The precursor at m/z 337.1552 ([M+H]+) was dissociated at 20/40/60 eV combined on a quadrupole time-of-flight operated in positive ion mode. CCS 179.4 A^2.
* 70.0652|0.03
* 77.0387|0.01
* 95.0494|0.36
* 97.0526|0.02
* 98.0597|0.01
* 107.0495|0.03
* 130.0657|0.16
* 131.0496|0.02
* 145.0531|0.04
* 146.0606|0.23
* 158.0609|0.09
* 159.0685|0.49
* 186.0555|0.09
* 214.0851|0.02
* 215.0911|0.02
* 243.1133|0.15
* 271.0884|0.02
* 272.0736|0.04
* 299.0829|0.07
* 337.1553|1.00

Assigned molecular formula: C20H20N2O3. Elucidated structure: Cc1ccc(CN(C(=O)Cn2ccc(=O)c3ccccc32)C2CC2)o1.
